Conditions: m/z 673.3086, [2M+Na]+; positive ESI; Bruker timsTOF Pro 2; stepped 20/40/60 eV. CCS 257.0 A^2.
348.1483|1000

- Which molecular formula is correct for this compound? C16H21F2N3O2
